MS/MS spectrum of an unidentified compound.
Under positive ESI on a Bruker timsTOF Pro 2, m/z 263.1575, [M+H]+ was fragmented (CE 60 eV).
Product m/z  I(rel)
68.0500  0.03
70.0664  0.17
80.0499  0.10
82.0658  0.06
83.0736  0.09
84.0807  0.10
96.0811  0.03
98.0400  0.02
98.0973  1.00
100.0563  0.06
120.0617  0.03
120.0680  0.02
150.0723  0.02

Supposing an [M+H]+ ion, M works out to 263.1575 - 1.0073 = 262.1502 Da.
Accurate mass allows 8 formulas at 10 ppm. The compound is C12H20F2N2O2 (+3.6 ppm, 3 rings plus double bonds).
Given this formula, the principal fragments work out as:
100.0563 C5H7FN+, loss of C7H14FNO2
98.0973 C6H12N+, loss of C6H9F2NO2
84.0807 C5H10N+, loss of C7H11F2NO2
83.0736 C5H9N+, loss of C7H12F2NO2
82.0658 C5H8N+, loss of C7H13F2NO2
80.0499 C5H6N+, loss of C7H15F2NO2
70.0664 C4H8N+, loss of C8H13F2NO2; pyrrolinium (proline/pyrrolidine immonium)
Assign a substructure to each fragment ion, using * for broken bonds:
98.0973 *CN(CC)C1CC1
84.0807 *N(CC)C1CC1
83.0736 *N(CC)C1CC1
82.0658 *N(CC)C1CC1
The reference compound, N1(C(=O)CN(CC)C2CC2)CC(F)(F)CC1CO, has the formula C12H20F2N2O2.
